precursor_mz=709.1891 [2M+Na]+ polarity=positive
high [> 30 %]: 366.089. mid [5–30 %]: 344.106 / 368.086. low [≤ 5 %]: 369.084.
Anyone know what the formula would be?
C17H17N3O3S
Instrument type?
Bruker timsTOF Pro 2
Which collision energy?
20 eV
CCS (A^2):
263.2
